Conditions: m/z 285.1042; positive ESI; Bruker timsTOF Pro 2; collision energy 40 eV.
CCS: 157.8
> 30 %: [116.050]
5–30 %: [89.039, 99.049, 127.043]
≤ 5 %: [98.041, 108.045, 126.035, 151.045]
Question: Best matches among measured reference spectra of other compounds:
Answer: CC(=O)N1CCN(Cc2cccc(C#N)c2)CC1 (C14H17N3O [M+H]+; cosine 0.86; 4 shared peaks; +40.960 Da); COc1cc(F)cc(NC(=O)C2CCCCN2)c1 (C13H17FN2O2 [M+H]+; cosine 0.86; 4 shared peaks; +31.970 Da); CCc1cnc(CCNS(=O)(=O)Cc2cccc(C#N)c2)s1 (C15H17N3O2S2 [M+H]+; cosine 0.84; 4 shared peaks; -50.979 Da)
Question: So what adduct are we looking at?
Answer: [M+H]+
Question: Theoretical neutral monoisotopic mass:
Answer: 284.0961
Question: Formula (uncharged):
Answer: C16H13FN2O2
Question: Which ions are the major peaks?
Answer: 127.043 C6H6FNO+; 116.050 C8H6N+; 99.049 C5H6FN+; 89.039 C7H5+
Question: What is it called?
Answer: N-{4-[(3-cyanophenyl)methoxy]-3-fluorophenyl}acetamide
Question: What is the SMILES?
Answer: CC(=O)Nc1ccc(OCc2cccc(C#N)c2)c(F)c1
